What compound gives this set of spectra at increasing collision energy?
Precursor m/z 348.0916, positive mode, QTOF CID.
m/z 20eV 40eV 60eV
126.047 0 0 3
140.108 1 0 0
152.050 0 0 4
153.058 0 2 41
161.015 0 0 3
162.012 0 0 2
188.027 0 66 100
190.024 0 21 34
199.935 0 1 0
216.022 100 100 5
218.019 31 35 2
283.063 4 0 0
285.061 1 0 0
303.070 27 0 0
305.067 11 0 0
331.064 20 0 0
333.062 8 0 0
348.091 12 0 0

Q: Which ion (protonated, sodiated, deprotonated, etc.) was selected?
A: [M+H]+
Q: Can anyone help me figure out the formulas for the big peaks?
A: 331.064 C17H13ClFN2O2+; 303.070 C16H13ClFN2O+
Q: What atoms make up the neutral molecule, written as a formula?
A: C17H15ClFN3O2
Q: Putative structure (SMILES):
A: NC(=O)C1CC(F)CN1C(=O)c1cc(-c2ccccn2)ccc1Cl
